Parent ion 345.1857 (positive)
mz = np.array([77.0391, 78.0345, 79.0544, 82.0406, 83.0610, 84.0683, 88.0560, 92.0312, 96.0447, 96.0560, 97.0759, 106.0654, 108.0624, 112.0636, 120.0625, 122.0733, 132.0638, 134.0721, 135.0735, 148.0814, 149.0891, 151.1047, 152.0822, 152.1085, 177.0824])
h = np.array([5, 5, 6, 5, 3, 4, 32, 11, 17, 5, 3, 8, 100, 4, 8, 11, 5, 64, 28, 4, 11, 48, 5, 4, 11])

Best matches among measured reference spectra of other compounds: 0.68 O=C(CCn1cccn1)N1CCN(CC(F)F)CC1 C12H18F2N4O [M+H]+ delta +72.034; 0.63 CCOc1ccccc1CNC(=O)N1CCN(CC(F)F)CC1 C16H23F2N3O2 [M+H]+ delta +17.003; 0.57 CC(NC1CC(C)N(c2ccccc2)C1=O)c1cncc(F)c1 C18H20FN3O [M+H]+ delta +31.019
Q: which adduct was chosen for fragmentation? [M+H]+
Which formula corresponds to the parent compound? C14H22F2N6O2
Which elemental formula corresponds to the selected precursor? C14H23F2N6O2+
Molecular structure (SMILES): O=C(NCc1nnc(C2CCCO2)[nH]1)N1CCN(CC(F)F)CC1
Which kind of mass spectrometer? Bruker timsTOF Pro 2
Collision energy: 60 eV
Collision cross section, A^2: 185.8
